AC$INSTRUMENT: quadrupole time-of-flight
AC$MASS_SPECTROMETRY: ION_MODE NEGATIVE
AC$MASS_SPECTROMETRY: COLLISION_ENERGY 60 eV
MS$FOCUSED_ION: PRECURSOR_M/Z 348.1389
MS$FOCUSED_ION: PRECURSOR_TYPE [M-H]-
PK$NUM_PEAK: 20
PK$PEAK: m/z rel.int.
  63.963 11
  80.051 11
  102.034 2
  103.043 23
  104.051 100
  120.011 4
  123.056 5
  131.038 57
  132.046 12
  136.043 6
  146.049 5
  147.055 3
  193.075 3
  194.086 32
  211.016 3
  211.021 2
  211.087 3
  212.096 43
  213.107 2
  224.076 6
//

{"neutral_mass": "349.1460", "precursor_ion": "C17H22N3O3S-", "fragments": "212.096 C13H12N2O-, 132.046 C8H6NO-, 131.038 C8H5NO-, 104.051 C7H6N-, 103.043 C7H5N-", "formula": "C17H23N3O3S", "rdbe": "8", "groups": "amide; sulfonamide; benzene ring", "smiles": "N(C(=O)c1cccn1C)c1cccc(S(=O)(=O)NC(C)(C)C)c1C", "name": "N-[3-(tert-butylsulfamoyl)-2-methylphenyl]-1-methyl-1H-pyrrole-2-carboxamide"}
